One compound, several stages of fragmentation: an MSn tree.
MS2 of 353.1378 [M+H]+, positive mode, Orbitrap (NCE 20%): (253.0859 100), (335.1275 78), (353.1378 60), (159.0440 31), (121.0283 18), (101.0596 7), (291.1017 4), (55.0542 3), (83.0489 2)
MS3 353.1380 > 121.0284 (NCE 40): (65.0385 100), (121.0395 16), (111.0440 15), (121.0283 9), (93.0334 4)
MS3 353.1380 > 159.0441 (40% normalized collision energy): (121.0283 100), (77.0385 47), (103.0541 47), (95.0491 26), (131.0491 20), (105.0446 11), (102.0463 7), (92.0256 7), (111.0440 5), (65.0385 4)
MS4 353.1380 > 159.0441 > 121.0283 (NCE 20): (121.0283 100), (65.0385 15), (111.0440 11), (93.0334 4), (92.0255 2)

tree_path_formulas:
C21H21O5+ -(C14H16O3)-> C7H5O2+
C21H21O5+ -(C11H14O3)-> C10H7O2+ -(C3H2)-> C7H5O2+
formula: C21H20O5
smiles: O(CCCCC(=O)O)c1ccc(C(=O)c2ccc(OCC#C)cc2)cc1
name: 5-(4-(4-(Prop-2-yn-1-yloxy)benzoyl)phenoxy)pentanoic acid
